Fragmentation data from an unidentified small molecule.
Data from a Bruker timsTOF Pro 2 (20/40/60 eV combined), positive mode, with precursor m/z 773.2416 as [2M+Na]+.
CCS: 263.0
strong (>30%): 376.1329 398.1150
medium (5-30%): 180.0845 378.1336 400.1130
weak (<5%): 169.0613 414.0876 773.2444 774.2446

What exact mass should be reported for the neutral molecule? 375.1253. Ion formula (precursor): C36H42N6NaO8S2+. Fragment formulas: 180.0845 C10H14NS+, 169.0613 C7H9N2O3+. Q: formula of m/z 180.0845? C10H14NS+. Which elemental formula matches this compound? C18H21N3O4S. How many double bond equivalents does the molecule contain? 10. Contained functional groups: amide, imide, urea, thioether, benzene ring. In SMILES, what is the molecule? CC1CCN(C(=O)CN2C(=O)C(=O)N(C(C)C)C2=O)c2ccccc2S1.
